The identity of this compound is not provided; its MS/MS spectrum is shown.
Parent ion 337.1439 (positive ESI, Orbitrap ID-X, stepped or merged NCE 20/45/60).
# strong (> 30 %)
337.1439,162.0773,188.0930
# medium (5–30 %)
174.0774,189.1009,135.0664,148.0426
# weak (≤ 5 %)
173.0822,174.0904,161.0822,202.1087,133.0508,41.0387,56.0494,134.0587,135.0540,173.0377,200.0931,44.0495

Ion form [M+H]+; neutral M computed as 337.1439 - 1.0073 = 336.1366.
29 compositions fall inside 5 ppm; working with C14H20N6O2S (-0.7 ppm; RDBE 8).
Top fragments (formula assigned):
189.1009 C9H11N5+, loss of C5H10NO2S
188.0930 C9H10N5+, loss of C5H11NO2S
174.0774 C8H8N5+, loss of C6H13NO2S
173.0822 C9H9N4+, loss of C5H12N2O2S
162.0773 C7H8N5+, loss of C7H13NO2S
148.0426 C5H10NO2S+, loss of C9H11N5
135.0664 C6H7N4+, loss of C8H14N2O2S
Our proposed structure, CN(CC1CN(c2ncnc3ncn(C)c23)C1)S(=O)(=O)C1CC1, matches the formula C14H20N6O2S.
